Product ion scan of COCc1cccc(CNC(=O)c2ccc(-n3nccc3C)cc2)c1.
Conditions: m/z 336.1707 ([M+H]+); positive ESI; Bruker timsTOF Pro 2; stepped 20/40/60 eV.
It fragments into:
HIGH, over 30%: 185.072 [C11H9N2O+]	304.146 [C19H18N3O+] | MID, 5 to 30%: 105.071 [C8H9+]	116.051 [C8H6N+]	157.077 [C10H9N2+]	178.079	179.086	204.082 [C15H10N+]	260.132	261.140	336.172 [C20H22N3O2+] | LOW, up to 5%: 245.109
CCS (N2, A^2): 174.2
